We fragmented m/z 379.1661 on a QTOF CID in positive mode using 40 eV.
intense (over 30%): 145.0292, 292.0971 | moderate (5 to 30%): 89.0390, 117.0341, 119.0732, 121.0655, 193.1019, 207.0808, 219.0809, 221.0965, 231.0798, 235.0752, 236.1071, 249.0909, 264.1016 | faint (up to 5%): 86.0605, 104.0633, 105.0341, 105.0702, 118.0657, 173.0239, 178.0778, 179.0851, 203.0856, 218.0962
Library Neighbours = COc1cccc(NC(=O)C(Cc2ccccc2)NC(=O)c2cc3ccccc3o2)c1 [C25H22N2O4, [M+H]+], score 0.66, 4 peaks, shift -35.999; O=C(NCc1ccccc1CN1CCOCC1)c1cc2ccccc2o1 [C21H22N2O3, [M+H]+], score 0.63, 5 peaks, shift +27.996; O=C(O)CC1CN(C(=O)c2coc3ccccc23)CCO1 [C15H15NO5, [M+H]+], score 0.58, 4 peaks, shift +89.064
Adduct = [M+H]+
Formula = C22H22N2O4
Precursor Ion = C22H23N2O4+
Smiles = O=C(NCc1cccc(CN2CCOCC2)c1)c1cc2ccccc2c(=O)o1
Name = N-({3-[(morpholin-4-yl)methyl]phenyl}methyl)-1-oxo-1H-isochromene-3-carboxamide
